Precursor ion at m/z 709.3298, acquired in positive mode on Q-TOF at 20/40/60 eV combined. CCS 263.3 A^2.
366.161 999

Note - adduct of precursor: [2M+Na]+
Composition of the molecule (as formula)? C19H22FN3O2
